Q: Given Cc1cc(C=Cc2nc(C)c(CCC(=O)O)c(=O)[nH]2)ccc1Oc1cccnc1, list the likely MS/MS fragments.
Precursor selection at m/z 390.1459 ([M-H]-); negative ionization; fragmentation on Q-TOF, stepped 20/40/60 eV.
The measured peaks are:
158.0610:3; 210.0927:9 <C14H12NO->; 253.0990:15 <C15H13N2O2->; 265.0999:3 <C16H13N2O2->; 267.1149:8 <C16H15N2O2->; 268.1215:4 <C16H16N2O2->; 330.1257:4 <C20H16N3O2->; 331.1335:17; 344.1416:12 <C21H18N3O2->; 346.1571:91 <C21H20N3O2->; 357.1123:4 <C21H15N3O3->; 372.1375:25 <C22H18N3O3->; 390.1467:100 <C22H20N3O4->
Ion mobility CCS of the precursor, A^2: 211.9
